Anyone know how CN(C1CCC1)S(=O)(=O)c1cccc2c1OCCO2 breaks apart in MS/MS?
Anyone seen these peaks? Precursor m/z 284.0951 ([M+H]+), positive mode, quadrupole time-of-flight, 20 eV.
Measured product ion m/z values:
+++ (> 30 %): 199.007 230.049
++ (5–30 %): 135.045 242.049
+ (≤ 5 %): 107.013
